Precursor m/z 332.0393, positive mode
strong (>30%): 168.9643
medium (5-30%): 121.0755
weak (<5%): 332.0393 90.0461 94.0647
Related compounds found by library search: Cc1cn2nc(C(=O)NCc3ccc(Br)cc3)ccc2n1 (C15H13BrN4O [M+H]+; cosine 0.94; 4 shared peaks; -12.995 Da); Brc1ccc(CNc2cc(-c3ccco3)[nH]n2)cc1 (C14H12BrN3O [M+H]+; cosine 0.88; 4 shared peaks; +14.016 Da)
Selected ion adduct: [M+H]+
Mass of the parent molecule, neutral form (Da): 331.0320
Predicted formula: C15H14BrN3O
State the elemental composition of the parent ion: C15H15BrN3O+
m/z 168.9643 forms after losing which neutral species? C8H9N3O
Determine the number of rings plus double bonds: 10
Functional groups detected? amide, benzene ring, aryl bromide
Inferred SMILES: O=C(NCc1ccc(Br)cc1)c1cc2c(nn1)CCC2
Which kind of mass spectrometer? Orbitrap ID-X
Collision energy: NCE 45
